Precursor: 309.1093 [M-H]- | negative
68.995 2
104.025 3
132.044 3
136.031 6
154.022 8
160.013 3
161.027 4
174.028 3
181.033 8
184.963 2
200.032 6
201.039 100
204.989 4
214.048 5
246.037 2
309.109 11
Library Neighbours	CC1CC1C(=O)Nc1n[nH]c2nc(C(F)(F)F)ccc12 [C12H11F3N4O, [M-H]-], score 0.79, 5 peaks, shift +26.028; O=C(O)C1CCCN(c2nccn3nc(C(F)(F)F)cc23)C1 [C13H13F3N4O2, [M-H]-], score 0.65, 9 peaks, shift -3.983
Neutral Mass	310.1154
Candidate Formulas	C20H16F2O (-1.1 ppm), C23H15F (+2.6 ppm), C13H13F3N6 (+3.9 ppm); 22 CHNOPSFCl formulas within 5 ppm
Formula	C13H13F3N6
Fragments	201.039 C7H4F3N4-, 181.033 C7H3F2N4-, 161.027 C7H2FN4-
Smiles	Cn1cc(CCNc2nccn3nc(C(F)(F)F)cc23)cn1
Instrument	Orbitrap ID-X
Collision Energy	NCE 45%
